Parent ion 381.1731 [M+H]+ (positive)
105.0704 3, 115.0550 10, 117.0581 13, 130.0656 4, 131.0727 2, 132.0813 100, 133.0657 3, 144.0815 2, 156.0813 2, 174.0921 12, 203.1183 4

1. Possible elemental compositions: C15H26ClF5N2O (+1.2 ppm), C21H21FN4O2 (+2.5 ppm), C15H23F3N4O4 (-3.5 ppm), C16H29F5S2 (+7.2 ppm), C13H20F4N8O (-10.0 ppm); 94 CHNOPSFCl formulas within 10 ppm
2. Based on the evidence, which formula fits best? C21H21FN4O2
3. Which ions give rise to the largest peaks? 203.1183 C12H15N2O+; 132.0813 C9H10N+; 130.0656 C9H8N+; 105.0704 C8H9+
4. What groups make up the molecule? amide, tertiary amine, benzene ring, aryl fluoride
5. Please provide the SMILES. CC(=O)Nc1cccc2c1CCN(Cc1nc(-c3ccc(F)c(C)c3)no1)C2
6. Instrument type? Bruker timsTOF Pro 2
7. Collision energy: 60 eV
8. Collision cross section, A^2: 198.2
